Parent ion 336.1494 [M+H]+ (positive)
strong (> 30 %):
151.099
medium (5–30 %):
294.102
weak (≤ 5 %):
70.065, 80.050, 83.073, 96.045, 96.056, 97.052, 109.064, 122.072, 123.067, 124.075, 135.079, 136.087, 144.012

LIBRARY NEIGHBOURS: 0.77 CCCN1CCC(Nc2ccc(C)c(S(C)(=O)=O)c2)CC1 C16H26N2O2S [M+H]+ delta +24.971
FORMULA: C15H21N5O2S
SMILES: CC(C)n1cnnc1C1CCCN(S(=O)(=O)c2cccnc2)C1
INSTRUMENT: Bruker timsTOF Pro 2
COLLISION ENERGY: 40 eV
CCS: 175.9
